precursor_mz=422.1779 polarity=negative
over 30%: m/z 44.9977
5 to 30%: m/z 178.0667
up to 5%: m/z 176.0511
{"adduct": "[M+HCOO]-", "neutral_mass": "377.1803", "formula": "C21H25F2NO3", "rdbe": "9", "groups": "amide; alcohol; benzene ring; aryl fluoride", "smiles": "CC(C)Oc1ccc(C(O)CNC(=O)CC(C)c2ccc(F)cc2F)cc1", "instrument": "Orbitrap ID-X", "collision_energy": "NCE 60%"}
